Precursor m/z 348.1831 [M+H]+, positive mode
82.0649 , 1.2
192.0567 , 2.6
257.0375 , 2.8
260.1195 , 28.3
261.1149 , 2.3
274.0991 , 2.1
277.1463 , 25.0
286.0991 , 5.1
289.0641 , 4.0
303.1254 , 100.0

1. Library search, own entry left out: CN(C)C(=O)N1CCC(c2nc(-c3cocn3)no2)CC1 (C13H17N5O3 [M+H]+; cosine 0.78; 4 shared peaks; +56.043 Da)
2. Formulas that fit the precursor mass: C17H22FN5O2 (+0.2 ppm), C17H30FNOS2 (+1.6 ppm), C14H26ClF4N3 (+2.0 ppm), C9H26FN7O4S (+2.1 ppm), C16H29NO5S (-2.4 ppm); 19 CHNOPSFCl formulas within 5 ppm
3. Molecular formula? C17H22FN5O2
4. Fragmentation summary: 303.1254 C15H16FN4O2+; 286.0991 C15H13FN3O2+; 277.1463 C14H18FN4O+; 260.1195 C14H15FN3O+
5. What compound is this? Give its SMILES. CCNC(=O)N1CCC(Cc2n[nH]c(=O)n2-c2ccccc2F)CC1
6. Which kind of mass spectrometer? Orbitrap ID-X
7. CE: NCE 30%
